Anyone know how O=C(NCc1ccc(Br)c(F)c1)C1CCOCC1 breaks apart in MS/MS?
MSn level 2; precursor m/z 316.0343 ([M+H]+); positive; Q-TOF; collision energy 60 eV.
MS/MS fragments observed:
  67.0532 / 3% [C5H7+]
  89.0397 / 5%
  107.0296 / 49% [C7H4F+]
  108.0371 / 100% [C7H5F+]
  108.0421 / 17%
  186.9561 / 59% [C7H5BrF+]
  188.9542 / 77%
Ion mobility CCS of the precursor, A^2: 165.0
